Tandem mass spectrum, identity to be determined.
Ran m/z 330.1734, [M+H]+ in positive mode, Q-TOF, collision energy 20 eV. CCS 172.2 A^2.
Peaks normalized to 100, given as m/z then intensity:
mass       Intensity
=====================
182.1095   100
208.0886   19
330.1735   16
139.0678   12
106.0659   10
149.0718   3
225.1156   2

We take [M+H]+, so the intact neutral weighs 330.1734 - 1.0073 = 329.1661 Da.
Accurate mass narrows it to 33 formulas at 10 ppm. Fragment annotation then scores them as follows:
C14H21F2N5O2 -0.6 ppm, 100%
C15H25FN3O2P -2.2 ppm, 100%
C17H20FN5O +2.8 ppm, 100%
C12H23N7O2S +8.3 ppm, 100%
Coverage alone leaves C17H20FN5O and C14H21F2N5O2 tied. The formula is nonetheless C17H20FN5O (+2.8 ppm, RDBE 10).
Subformula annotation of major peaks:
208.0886 C10H11FN3O+, loss of C7H10N2
182.1095 C9H13FN3+, loss of C8H8N2O
149.0718 C8H9N2O+, loss of C9H12FN3
139.0678 C7H8FN2+, loss of C10H13N3O
Matched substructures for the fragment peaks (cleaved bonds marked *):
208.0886 *C(=O)N1CCN(c2ncccc2F)CC1
182.1095 *N1CCN(c2ncccc2F)CC1
149.0718 *C(=O)NC(C)c1cccnc1
Assigned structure CC(NC(=O)N1CCN(c2ncccc2F)CC1)c1cccnc1; molecular formula C17H20FN5O.
